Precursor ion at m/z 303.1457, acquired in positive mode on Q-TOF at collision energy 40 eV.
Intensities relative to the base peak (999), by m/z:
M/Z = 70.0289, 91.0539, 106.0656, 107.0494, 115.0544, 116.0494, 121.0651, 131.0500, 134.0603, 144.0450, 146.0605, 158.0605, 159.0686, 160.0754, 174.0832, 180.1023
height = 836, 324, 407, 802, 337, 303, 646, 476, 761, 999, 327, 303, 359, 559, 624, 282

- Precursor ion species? [M+H]+
- Chemical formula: C15H18N4O3
- Proposed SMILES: CCn1nncc1C(=O)N1CCOC(c2cccc(O)c2)C1
